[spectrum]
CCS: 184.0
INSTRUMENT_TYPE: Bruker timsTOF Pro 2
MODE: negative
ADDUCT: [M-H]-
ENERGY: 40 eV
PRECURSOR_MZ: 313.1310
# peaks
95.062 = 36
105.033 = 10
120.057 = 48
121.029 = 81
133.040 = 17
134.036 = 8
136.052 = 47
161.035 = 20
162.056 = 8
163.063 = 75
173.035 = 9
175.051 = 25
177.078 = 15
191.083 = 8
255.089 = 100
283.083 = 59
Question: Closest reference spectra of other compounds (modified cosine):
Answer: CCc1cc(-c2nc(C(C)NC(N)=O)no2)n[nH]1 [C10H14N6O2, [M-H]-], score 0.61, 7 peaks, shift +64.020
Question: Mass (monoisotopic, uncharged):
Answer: 314.1379
Question: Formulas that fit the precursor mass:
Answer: C16H18N4O3 (+1.2 ppm), C13H19FN4O4 (-2.4 ppm), C15H23ClN2O3 (-4.6 ppm); 41 CHNOPSFCl formulas within 10 ppm
Question: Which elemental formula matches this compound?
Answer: C16H18N4O3
Question: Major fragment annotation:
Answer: 283.083 C14H11N4O3-; 255.089 C13H11N4O2-; 177.078 C8H9N4O-; 175.051 C9H7N2O2-; 163.063 C7H7N4O-; 121.029 C7H5O2-; 105.033 C7H5O-; 95.062 C5H7N2-
Question: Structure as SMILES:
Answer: CCc1cc(-c2nc(Cc3ccc(OC)c(OC)c3)no2)n[nH]1
